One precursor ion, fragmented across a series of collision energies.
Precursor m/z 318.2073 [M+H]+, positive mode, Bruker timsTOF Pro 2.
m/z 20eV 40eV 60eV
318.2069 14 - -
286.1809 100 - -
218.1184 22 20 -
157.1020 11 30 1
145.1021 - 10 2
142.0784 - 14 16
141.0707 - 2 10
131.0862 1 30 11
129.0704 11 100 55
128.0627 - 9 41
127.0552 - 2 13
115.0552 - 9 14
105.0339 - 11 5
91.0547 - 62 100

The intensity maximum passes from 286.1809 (C18H24NO2+) at low energy to 91.0547 (C7H7+) at high energy.
- Main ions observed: 286.1809 C18H24NO2+; 218.1184 C13H16NO2+; 157.1020 C12H13+; 145.1021 C11H13+; 142.0784 C11H10+; 141.0707 C11H9+; 131.0862 C10H11+; 129.0704 C10H9+
- What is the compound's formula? C19H27NO3
- Candidate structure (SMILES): N(CC1(c2ccccc2)CCOCC1)C(=O)CC1(OC)CCC1
- What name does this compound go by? 2-(1-methoxycyclobutyl)-N-[(4-phenyloxan-4-yl)methyl]acetamide
